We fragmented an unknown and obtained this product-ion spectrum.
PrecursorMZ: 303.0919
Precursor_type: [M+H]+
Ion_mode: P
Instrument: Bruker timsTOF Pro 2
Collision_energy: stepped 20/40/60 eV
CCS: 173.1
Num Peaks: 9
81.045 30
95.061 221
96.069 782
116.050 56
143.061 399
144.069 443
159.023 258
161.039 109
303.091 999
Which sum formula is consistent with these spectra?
C14H14N4O2S
Structure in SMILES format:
c1c(C#N)ccc2c1N(S(=O)(=O)c1c(C)n[nH]c1C)CC2
